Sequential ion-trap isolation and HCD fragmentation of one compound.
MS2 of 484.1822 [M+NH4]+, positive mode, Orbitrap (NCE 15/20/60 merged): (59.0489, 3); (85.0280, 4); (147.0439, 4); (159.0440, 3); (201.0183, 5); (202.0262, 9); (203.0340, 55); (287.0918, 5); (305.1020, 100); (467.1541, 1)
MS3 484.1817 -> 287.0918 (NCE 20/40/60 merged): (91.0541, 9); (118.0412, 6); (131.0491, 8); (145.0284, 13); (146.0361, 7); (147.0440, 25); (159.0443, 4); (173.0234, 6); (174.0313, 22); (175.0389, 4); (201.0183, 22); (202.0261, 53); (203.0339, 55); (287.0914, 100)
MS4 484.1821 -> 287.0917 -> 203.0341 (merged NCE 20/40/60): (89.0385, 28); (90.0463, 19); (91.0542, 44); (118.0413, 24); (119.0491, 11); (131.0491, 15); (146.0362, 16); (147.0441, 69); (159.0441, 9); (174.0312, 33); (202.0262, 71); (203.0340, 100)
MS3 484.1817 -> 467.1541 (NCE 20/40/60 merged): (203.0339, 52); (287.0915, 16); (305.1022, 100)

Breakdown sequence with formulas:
C22H30NO11+ -(C6H15NO6)-> C16H15O5+ -(C5H8O)-> C11H7O4+
C22H30NO11+ -(H3N)-> C22H27O11+
Question: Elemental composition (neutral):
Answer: C22H26O11
Question: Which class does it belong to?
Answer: Phenylpropanoids and polyketides > Coumarins and derivatives > Furanocoumarins
Question: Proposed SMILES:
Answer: CC(C)(OC1OC(CO)C(O)C(O)C1O)C(O)COc1c2ccoc2cc2oc(=O)ccc12
